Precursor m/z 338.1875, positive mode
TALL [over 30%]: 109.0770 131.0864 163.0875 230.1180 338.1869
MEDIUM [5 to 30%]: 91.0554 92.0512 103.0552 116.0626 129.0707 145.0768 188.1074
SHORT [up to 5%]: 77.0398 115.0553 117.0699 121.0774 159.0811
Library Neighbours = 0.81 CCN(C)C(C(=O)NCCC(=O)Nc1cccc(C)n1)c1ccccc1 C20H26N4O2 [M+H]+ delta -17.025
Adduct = [M+H]+
Candidate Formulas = C20H23N3O2 (+3.5 ppm), C12H27N5O4S (+5.5 ppm), C14H28FN3O3S (-9.8 ppm); 28 CHNOPSFCl formulas within 10 ppm
Formula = C20H23N3O2
Groups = amide; benzene ring; pyridine
Smiles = c1ccccc1C1(C(=O)NCCC(=O)Nc2cccc(C)n2)CCC1
Instrument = Bruker timsTOF Pro 2
Collision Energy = 20/40/60 eV combined
Ccs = 184.4
